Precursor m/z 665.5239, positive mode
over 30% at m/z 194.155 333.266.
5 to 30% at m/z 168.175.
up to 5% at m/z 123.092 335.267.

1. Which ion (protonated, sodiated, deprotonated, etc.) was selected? [2M+H]+
2. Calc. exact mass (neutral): 332.2576
3. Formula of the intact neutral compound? C19H32N4O
4. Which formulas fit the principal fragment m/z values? 333.266 C19H33N4O+; 194.155 C12H20NO+; 168.175 C11H22N+
5. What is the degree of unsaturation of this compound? 6
6. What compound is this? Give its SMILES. C(C)(Cc1cnn(C)c1)NC(=O)N1CCCC2(CCCCC2)CC1
7. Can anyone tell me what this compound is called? N-[1-(1-methyl-1H-pyrazol-4-yl)propan-2-yl]-9-azaspiro[5.6]dodecane-9-carboxamide
8. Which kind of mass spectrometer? Bruker timsTOF Pro 2
9. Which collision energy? 40 eV
10. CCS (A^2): 266.2
